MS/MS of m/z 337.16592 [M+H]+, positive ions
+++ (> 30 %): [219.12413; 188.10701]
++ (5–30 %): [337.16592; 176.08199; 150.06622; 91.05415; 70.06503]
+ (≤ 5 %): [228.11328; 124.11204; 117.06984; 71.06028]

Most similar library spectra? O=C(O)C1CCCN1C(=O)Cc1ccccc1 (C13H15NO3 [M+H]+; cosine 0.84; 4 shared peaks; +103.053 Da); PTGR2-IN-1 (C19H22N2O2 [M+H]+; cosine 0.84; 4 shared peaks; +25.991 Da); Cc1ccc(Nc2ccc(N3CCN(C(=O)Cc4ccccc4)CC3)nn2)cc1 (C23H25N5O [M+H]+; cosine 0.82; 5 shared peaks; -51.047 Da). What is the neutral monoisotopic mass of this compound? 336.1586. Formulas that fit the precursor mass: C19H20N4O2 (+0.1 ppm), C11H24N6O4S (+2.0 ppm), C13H26Cl2N6 (-2.8 ppm), C14H20F4N4O (+3.9 ppm); 23 CHNOPSFCl formulas within 5 ppm. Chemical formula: C19H20N4O2. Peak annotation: 219.12413 C11H15N4O+, 188.10701 C12H14NO+, 176.08199 C9H10N3O+, 150.06622 C7H8N3O+, 91.05415 C7H7+, 70.06503 C4H8N+. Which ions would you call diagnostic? 91.05415 = benzyl/tropylium. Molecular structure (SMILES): Cc1ccc2oc(N3CCN(C(=O)Cc4ccccc4)CC3)nc2n1. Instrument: Orbitrap ID-X. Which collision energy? 45% (normalized).
